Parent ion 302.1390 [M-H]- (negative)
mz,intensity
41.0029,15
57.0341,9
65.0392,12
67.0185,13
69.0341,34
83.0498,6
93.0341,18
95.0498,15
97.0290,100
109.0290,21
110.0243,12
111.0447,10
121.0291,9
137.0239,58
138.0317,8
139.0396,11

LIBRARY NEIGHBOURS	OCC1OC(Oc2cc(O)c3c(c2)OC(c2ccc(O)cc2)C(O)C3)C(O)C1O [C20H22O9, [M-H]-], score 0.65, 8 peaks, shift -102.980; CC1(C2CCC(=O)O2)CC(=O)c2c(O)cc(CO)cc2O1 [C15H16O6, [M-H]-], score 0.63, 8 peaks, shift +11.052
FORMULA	C17H21NO4
CLASS	Benzene and substituted derivatives / Phenethylamines
SMILES	CC(Cc1ccc(O)cc1)NCC(O)c1cc(O)cc(O)c1
NAME	fenoterol
INSTRUMENT	Orbitrap ID-X
COLLISION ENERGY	NCE 60
